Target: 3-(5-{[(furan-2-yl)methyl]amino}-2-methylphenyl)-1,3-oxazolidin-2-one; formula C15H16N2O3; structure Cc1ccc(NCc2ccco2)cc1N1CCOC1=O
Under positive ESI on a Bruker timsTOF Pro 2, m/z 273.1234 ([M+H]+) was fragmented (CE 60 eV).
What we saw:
mz:
77.0396,81.0349,91.0553,102.0474,106.0668,117.0584,118.0657,120.0813,121.0884,129.0582,130.0660,131.0611,132.0690,144.0822,145.0766,161.0730
Intensity:
0.05,1.00,0.05,0.03,0.03,0.03,0.09,0.05,0.03,0.03,0.10,0.03,0.04,0.03,0.78,0.04
label:
C6H5+,C5H5O+,C7H7+,C8H6+,C7H8N+,C8H7N+,C8H8N+,C8H10N+,C8H11N+,C9H7N+,C9H8N+,C8H7N2+,C8H8N2+,C10H10N+,C9H9N2+,C9H9N2O+
